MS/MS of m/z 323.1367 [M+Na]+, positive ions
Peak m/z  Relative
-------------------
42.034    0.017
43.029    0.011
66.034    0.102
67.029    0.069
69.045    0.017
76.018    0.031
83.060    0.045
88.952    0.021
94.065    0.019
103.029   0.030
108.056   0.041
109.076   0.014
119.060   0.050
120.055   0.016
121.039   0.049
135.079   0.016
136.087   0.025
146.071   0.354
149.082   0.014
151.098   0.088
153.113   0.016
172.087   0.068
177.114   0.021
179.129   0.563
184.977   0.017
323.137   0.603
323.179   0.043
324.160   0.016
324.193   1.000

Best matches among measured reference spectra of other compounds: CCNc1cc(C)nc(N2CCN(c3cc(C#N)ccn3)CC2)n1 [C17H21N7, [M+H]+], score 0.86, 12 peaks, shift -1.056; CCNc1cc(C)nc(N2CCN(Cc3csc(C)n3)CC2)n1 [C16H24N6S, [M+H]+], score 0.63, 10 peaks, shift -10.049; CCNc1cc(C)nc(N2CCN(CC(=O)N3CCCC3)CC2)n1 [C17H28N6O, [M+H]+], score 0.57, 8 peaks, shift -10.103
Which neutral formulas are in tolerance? C17H20N2O3 (+0.3 ppm), C15H22F2N2S (+1.0 ppm), C10H20N8OS (-2.0 ppm), C9H24N4O5S (+2.5 ppm); 15 CHNOPSFCl formulas within 5 ppm
Anyone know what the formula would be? C17H20N2O3
Present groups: amide, methoxy, benzene ring, pyridine
Write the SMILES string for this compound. CCN(CC)C(=O)c1cccnc1Oc1ccccc1OC
Instrument: Orbitrap ID-X, MSn scans merged into one pseudo-MS2
Energy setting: stepped or merged NCE 20/40/45/60
